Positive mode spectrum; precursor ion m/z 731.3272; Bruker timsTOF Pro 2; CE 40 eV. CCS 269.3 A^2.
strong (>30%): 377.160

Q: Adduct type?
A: [2M+Na]+
Q: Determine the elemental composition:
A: C19H22N4O3
Q: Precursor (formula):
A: C38H44N8NaO6+
